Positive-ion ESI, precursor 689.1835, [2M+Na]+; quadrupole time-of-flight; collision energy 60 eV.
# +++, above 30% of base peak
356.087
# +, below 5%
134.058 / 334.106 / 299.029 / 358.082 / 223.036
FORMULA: C16H19N3OS2
PRECURSOR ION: C32H38N6NaO2S4+
RDBE: 9
SMILES: CC(Sc1ncnc2sc3c(c12)CCCC3)C(=O)NC1CC1
NAME: N-cyclopropyl-2-{8-thia-4,6-diazatricyclo[7.4.0.0,2,7]trideca-1(9),2,4,6-tetraen-3-ylsulfanyl}propanamide
